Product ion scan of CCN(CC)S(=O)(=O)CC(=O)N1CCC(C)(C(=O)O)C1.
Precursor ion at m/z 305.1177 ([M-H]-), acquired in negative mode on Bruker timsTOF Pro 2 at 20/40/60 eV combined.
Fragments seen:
305.119 : 23 C12H21N2O5S-
232.029 : 37 C8H10NO5S-
176.039 : 100 C6H10NO3S-
168.067 : 5 C8H10NO3-
162.023 : 46 C5H8NO3S-
152.072 : 54 C8H10NO2-
128.072 : 84 C6H10NO2-
122.027 : 3 C3H8NO2S-
118.967 : 4 C2HNO3S-
112.076 : 7 C6H10NO-
103.957 : 21 C2O3S-
79.958 : 7 O3S-
78.986 : 2 CH3O2S-
